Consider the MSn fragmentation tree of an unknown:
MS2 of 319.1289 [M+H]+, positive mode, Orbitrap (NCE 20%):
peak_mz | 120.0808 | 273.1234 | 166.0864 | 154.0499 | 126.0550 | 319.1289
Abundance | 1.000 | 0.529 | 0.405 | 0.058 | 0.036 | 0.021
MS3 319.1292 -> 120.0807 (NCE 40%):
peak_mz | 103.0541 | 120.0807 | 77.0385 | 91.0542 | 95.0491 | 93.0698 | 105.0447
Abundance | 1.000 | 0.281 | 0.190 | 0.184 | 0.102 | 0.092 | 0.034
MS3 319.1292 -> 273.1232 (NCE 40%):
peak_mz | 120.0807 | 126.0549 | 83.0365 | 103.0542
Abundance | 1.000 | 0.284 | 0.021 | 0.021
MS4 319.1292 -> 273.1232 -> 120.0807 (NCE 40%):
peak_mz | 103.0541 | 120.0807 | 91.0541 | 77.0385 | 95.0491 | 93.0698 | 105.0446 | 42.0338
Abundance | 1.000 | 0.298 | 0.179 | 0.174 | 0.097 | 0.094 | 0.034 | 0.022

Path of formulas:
C16H19N2O5+ -(C8H9NO5)-> C8H10N+
C16H19N2O5+ -(CH2O2)-> C15H17N2O3+ -(C7H7NO3)-> C8H10N+
{"formula": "C16H18N2O5", "smiles": "COc1cc(CCC(=O)NC(Cc2ccccc2)C(=O)O)on1"}
